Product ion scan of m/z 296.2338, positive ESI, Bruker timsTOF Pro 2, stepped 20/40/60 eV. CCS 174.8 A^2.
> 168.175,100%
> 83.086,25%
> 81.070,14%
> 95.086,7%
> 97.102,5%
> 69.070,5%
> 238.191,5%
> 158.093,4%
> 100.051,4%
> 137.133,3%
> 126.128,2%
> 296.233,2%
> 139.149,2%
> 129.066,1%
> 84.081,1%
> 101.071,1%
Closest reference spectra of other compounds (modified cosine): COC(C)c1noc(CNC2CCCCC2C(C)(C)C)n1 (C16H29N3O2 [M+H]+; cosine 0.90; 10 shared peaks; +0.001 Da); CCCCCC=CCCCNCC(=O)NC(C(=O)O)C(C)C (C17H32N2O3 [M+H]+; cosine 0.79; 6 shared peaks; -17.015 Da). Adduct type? [M+H]+. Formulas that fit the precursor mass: C9H29N9S (-0.5 ppm), C16H29N3O2 (+1.9 ppm), C11H30ClN7 (+4.7 ppm), C9H26FN9O (+7.1 ppm); 5 CHNOPSFCl formulas within 10 ppm. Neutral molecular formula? C16H29N3O2. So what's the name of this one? N-{[3-(1-methoxyethyl)-1,2,4-oxadiazol-5-yl]methyl}-5-methyl-2-(propan-2-yl)cyclohexan-1-amine. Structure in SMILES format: COC(C)c1noc(CNC2CC(C)CCC2C(C)C)n1.
